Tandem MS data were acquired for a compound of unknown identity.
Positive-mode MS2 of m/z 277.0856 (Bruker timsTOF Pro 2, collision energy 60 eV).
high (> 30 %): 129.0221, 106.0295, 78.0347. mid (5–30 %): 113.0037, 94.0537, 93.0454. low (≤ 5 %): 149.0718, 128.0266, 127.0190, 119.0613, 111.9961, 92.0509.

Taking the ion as [M+H]+, the neutral mass is 277.0856 - 1.0073 = 276.0783 Da.
Formula: C13H13ClN4O, +1.9 ppm, RDBE 9 (one of 42 candidates at 10 ppm).
Consistent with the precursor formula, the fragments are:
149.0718 C8H9N2O+, loss of C5H5ClN2
129.0221 C5H6ClN2+, loss of C8H8N2O
106.0295 C6H4NO+, loss of C7H10ClN3
94.0537 C5H6N2+, loss of C8H8ClN2O
93.0454 C5H5N2+, loss of C8H9ClN2O
78.0347 C5H4N+, loss of C8H10ClN3O
Pretty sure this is C(CNc1ccncc1Cl)NC(=O)c1cccnc1 - formula checks out as C13H13ClN4O.
